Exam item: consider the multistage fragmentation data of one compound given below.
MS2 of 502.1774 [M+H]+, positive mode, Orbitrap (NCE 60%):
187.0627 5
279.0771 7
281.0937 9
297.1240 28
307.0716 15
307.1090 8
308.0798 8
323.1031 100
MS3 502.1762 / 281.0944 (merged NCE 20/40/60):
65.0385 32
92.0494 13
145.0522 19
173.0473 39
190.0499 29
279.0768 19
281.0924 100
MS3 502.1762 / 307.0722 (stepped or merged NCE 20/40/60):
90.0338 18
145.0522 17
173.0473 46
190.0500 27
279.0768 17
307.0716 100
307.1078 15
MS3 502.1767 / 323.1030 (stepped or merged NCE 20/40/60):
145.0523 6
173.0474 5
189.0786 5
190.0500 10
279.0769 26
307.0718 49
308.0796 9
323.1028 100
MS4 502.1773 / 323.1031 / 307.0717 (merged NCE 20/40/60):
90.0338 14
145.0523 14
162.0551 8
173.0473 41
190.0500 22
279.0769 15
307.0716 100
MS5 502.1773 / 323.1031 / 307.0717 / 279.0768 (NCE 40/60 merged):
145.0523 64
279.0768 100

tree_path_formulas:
C28H25FN3O5+, minus C10H10FNO gives C18H15N2O4+, minus CH4 gives C17H11N2O4+, minus CO gives C16H11N2O3+
formula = C28H24FN3O5
class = Ethers
smiles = c1cc(Oc2ccc(NC(=O)C3(C(=O)Nc4ccc(F)cc4)CC3)cc2)c2cc(OC)c(OC)cc2n1
name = Cabozantinib
